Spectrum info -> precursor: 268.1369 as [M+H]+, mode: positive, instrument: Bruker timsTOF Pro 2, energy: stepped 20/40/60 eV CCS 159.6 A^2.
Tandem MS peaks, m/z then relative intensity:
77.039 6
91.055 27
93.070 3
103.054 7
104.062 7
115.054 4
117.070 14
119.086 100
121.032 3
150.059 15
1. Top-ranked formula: C14H21NO2S
2. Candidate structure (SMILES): Cc1cccc(C(C)N2CCCS(=O)(=O)CC2)c1
